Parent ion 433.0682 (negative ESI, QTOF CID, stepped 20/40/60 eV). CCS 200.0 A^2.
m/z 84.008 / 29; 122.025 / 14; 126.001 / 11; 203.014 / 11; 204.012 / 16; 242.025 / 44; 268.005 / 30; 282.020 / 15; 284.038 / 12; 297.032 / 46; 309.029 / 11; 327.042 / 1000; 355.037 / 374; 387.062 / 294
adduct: [M+HCOO]-
candidate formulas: C16H15F3N2O4S (-1.2 ppm), C11H18FN2O10P (+4.3 ppm), C12H15ClFN8O2P (-7.3 ppm); 211 CHNOPSFCl formulas within 10 ppm
formula: C16H15F3N2O4S
fragments: 387.062 C16H14F3N2O4S-, 355.037 C15H10F3N2O3S-, 327.042 C14H10F3N2O2S-, 268.005 C12H5F3NOS-
smiles: COC(=O)C(O)CNC(=O)Cc1csc(-c2cccc(C(F)(F)F)c2)n1
